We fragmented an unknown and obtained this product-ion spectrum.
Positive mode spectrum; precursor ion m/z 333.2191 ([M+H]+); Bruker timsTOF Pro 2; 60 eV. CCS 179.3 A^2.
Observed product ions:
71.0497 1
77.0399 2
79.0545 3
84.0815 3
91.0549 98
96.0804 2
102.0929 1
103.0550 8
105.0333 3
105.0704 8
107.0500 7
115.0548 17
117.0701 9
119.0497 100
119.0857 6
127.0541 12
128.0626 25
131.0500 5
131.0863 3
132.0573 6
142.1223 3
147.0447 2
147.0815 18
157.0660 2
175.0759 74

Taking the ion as [M+H]+, the neutral mass is 333.2191 - 1.0073 = 332.2118 Da.
Against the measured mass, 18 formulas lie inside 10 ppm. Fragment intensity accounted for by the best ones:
C14H26F2N6O -5.4 ppm, 60%
C19H28N2O3 +5.5 ppm, 100%
C24H28O -6.6 ppm, 80%
C16H30ClFN4 -7.5 ppm, 60%
Checked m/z 175.0759 again - fits C11H11O2+ under C19H28N2O3, nothing fits under C24H28O.
Since C19H28N2O3 explains more fragment intensity than any rival, it was chosen (+5.5 ppm, RDBE 7).
Taking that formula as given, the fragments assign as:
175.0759 C11H11O2+, loss of C8H18N2O
147.0815 C10H11O+, loss of C9H18N2O2
128.0626 C10H8+, loss of C9H21N2O3
119.0497 C8H7O+, loss of C11H22N2O2
91.0549 C7H7+, loss of C12H22N2O3; benzyl/tropylium
Fragment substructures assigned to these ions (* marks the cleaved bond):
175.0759 *C(=O)c1cccc(C2CCOC2)c1
147.0815 *c1cccc(C2CCOC2)c1
Matched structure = 2-{methyl[(2R,3R)-2-methyl-1-[3-(oxolan-3-yl)benzoyl]pyrrolidin-3-yl]amino}ethan-1-ol, C19H28N2O3, CC1C(N(C)CCO)CCN1C(=O)c1cccc(C2CCOC2)c1
Any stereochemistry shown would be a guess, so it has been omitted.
